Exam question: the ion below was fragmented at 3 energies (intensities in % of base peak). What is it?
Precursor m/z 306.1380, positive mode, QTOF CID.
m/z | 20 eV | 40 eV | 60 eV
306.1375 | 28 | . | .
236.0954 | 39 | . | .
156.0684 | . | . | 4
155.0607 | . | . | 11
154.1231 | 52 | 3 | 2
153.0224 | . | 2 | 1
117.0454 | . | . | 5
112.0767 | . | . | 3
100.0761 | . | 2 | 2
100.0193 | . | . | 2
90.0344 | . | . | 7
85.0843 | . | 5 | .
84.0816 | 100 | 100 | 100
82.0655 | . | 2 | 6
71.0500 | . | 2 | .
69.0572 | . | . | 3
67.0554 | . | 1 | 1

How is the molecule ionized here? [M+H]+. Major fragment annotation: 236.0954 C12H15ClN3+; 155.0607 C10H7N2+; 154.1231 C9H16NO+; 84.0816 C5H10N+. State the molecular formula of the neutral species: C16H20ClN3O. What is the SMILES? CCCC(=O)N1CCC(Nc2cccc(Cl)c2C#N)CC1. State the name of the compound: 2-[(1-butanoylpiperidin-4-yl)amino]-6-chlorobenzonitrile.
